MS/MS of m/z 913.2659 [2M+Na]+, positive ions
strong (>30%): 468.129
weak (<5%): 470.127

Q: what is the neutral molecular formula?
C23H27NO4S2
Which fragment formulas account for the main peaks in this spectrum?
468.129 C23H27NNaO4S2+
Degree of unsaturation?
11
Which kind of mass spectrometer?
Bruker timsTOF Pro 2
Energy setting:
40 eV
CCS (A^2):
288.3
